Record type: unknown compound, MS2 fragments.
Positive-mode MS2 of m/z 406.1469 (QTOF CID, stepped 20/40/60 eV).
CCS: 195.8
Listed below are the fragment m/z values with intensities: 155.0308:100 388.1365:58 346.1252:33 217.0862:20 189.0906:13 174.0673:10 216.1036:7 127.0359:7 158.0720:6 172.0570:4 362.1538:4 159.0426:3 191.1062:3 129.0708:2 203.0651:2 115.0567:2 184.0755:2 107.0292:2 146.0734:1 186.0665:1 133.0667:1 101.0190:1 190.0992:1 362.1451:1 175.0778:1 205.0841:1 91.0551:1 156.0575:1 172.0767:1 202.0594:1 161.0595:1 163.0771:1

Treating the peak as [M+H]+ leaves a neutral of 406.1469 - 1.0073 = 405.1396 Da.
Taking C21H21F2NO5 from the 138 candidates at 10 ppm (+2.1 ppm error, RDBE 11).
Formulas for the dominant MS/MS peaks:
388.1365 C21H20F2NO4+, loss of water (H2O)
346.1252 C19H18F2NO3+, loss of acetic acid (C2H4O2)
217.0862 C13H13O3+, loss of C8H9F2NO2
189.0906 C12H13O2+, loss of C9H9F2NO3
155.0308 C8H5F2O+, loss of C13H17NO4
Observed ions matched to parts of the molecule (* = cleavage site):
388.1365 *C(=O)CC1c2cc(OC)c(OC)cc2CCN1C(=O)c1cc(F)c(C)cc1F
346.1252 *C1c2cc(OC)c(OC)cc2CCN1C(=O)c1cc(F)c(C)cc1F
155.0308 *C(=O)c1cc(F)c(C)cc1F
Formula C21H21F2NO5 - structure COc1cc2c(cc1OC)C(CC(=O)O)N(C(=O)c1cc(F)c(C)cc1F)CC2.
